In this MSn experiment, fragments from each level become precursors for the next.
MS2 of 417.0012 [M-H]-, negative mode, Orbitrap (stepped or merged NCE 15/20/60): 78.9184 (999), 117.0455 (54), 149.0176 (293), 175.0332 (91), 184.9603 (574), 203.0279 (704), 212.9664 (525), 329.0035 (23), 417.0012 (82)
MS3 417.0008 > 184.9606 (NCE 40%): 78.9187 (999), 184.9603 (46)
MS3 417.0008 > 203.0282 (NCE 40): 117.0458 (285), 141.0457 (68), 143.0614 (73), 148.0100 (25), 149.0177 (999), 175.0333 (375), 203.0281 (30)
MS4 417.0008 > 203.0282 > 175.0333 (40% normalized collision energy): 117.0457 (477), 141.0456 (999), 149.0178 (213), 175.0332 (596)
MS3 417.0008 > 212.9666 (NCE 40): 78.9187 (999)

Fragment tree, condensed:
C17H14BrN4O2S- -(C7H7BrN2O)-> C10H7N2OS- -(CO)-> C9H7N2S-
C17H14BrN4O2S- -(C10H8N2OS)-> C7H6BrN2O-
1. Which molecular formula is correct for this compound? C17H15BrN4O2S
2. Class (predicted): Organoheterocyclic compounds / Benzimidazoles
3. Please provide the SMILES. c1(SC(C)C(=O)NN=Cc2cc(Br)ccc2O)nc2ccccc2[nH]1
4. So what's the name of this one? KH7
